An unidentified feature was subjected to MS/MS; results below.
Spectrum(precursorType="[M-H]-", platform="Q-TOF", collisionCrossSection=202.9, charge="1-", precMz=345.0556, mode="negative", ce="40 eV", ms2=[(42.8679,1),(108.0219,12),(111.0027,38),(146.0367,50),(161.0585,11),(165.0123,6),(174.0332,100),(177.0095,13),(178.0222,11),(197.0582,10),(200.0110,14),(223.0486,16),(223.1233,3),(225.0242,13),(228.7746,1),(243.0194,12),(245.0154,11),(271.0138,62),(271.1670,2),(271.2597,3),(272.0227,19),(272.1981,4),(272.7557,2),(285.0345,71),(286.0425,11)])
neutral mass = 346.0623
precursor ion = C16H13N2O5S-
fragments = 286.0425 C14H10N2O3S-, 285.0345 C14H9N2O3S-, 178.0222 C8H6N2OS-, 165.0123 C7H5N2OS-, 146.0367 C9H6O2-, 111.0027 C4H3N2S-, 108.0219 C6H4O2-
formula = C16H14N2O5S
rdbe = 11
groups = carboxylic acid; amide; methoxy; benzene ring; thiazole
smiles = COc1cccc2c1OCC(C(=O)NCc1nc(C(=O)O)cs1)=C2
